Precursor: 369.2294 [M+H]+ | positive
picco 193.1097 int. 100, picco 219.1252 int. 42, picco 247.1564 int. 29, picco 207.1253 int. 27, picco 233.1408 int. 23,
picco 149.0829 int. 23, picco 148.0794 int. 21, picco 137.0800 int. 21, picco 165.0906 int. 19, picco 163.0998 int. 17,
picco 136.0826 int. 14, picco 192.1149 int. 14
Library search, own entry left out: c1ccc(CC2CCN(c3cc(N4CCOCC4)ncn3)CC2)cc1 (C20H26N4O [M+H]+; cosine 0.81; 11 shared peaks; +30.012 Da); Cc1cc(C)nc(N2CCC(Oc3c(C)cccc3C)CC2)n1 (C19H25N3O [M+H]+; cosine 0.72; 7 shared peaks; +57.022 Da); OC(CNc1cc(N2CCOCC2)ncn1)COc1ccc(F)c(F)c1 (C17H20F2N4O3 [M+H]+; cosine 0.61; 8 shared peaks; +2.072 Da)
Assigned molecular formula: C21H28N4O2
How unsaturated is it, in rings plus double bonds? 10
SMILES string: Cc1ccc(OC2CCN(c3cc(N4CCOCC4)ncn3)CC2)cc1C
Which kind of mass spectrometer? Bruker timsTOF Pro 2
Which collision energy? 60 eV
CCS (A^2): 202.6
